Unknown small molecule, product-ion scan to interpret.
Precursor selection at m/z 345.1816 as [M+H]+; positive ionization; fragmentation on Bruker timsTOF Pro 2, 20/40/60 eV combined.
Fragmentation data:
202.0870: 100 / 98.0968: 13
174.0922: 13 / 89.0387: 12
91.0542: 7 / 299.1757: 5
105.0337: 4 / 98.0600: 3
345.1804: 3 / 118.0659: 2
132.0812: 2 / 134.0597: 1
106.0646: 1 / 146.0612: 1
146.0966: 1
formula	C19H24N2O4
groups	carboxylic acid, amide, lactam, benzene ring
smiles	O=C(NC1(C(=O)O)CCCCC1)c1ccc(CN2CCCC2=O)cc1
